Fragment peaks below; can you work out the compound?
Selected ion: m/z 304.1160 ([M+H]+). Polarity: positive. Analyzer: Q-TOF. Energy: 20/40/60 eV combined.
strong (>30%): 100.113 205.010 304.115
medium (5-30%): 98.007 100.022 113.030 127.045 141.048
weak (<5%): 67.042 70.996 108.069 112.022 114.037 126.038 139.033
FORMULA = C12H21N3O2S2
SMILES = Cc1nc(C)c(CNS(=O)(=O)N2CCC(C)CC2)s1
